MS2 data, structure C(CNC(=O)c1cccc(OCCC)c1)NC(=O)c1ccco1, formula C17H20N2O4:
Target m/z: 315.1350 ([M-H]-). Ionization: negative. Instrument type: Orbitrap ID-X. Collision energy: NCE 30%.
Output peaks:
small [up to 5%]: 67.018 [C4H3O-] / 247.108 [C13H15N2O3-]
medium [5 to 30%]: 110.024 [C5H4NO2-] / 315.134 [C17H19N2O4-] / 178.086 [C10H12NO2-]
large [over 30%]: 41.998 [CNO-]
